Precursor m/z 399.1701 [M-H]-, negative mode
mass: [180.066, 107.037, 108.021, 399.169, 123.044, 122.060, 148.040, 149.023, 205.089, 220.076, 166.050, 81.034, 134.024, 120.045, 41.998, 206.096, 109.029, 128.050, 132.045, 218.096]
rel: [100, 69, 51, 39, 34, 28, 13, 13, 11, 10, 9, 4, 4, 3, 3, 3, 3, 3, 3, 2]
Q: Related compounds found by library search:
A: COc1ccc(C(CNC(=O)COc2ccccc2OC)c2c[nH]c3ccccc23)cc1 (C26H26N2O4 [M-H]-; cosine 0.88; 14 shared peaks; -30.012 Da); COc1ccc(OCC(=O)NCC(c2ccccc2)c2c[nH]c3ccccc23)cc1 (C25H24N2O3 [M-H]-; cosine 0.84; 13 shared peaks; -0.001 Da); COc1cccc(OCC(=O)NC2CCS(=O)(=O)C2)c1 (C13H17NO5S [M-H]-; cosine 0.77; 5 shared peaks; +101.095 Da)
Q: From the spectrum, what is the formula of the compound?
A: C25H24N2O3
Q: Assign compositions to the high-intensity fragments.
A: 180.066 C9H10NO3-; 148.040 C8H6NO2-; 123.044 C7H7O2-; 122.060 C7H8NO-; 108.021 C6H4O2-
Q: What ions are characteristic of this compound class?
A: 41.998 = cyanate
Q: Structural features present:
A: amide; methoxy; benzene ring; indole
Q: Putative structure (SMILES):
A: COc1ccccc1OCC(=O)NCC(c1ccccc1)c1c[nH]c2ccccc12
Q: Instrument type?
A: Orbitrap ID-X
Q: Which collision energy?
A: merged NCE 20/30/60
